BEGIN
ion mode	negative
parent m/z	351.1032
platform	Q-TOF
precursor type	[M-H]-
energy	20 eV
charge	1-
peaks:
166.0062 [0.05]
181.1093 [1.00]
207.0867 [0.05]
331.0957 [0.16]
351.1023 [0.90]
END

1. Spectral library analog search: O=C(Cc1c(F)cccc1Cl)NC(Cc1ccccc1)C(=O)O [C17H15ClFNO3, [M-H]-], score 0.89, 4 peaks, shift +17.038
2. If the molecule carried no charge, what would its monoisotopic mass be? 352.1102
3. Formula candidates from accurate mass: C16H18ClFN4O2 (+0.7 ppm), C14H25O6PS (-1.3 ppm), C10H18F5N4O2P (+4.9 ppm), C12H22FN4O3PS (-8.4 ppm); 98 CHNOPSFCl formulas within 10 ppm
4. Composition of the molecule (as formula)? C16H18ClFN4O2
5. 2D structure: Cc1nnc(C2OCCC2CNC(=O)Cc2cccc(Cl)c2F)[nH]1
